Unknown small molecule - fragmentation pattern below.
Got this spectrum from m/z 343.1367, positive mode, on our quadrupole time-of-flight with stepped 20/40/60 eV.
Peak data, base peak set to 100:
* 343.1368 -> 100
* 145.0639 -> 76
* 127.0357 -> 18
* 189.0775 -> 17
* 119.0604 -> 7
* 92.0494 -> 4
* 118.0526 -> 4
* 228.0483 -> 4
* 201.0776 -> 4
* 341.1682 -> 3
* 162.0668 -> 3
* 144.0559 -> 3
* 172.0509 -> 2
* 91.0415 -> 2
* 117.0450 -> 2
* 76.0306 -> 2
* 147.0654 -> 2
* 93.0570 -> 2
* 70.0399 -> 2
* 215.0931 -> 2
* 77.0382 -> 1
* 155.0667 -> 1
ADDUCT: [M+H]+
NEUTRAL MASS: 342.1292
FRAGMENTS: 201.0776 C10H9N4O+; 189.0775 C9H9N4O+; 145.0639 C10H9O+; 127.0357 C7H5F2+; 92.0494 C6H6N+
FORMULA: C18H16F2N4O
SMILES: CC(Cc1c(F)cccc1F)NC(=O)c1cccc(-n2cncn2)c1
